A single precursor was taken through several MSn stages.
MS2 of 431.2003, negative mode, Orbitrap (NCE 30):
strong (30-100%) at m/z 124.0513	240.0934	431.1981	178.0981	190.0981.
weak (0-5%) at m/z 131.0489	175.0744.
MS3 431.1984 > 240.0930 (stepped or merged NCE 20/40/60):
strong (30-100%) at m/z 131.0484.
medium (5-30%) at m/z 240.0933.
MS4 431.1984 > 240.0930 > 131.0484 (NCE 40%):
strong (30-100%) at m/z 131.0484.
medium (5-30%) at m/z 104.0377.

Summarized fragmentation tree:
C24H24FN6O- -(C10H13N3O)-> C14H11FN3- -(C7H6F)-> C7H5N3-
1. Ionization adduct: [M-H]-
2. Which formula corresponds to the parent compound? C24H25FN6O
3. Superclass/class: Benzimidazoles
4. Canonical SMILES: CN(c1nccc(=O)[nH]1)C1CCN(c2nc3ccccc3n2Cc2ccc(F)cc2)CC1
5. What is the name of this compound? Mizolastine
